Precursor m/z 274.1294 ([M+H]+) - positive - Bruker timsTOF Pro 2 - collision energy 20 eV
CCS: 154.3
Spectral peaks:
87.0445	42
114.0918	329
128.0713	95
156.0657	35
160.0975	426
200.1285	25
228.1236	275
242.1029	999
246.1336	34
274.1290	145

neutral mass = 273.1212
precursor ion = C12H20NO6+
fragments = 242.1029 C11H16NO5+; 160.0975 C7H14NO3+; 114.0918 C6H12NO+
neutral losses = CH4O (methanol) to 242.1029
formula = C12H19NO6
rdbe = 4
groups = carboxylic acid, amide, methoxy, pyrrolidine
smiles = C1COC(C(=O)N2CCCC2(COC)C(=O)O)CO1
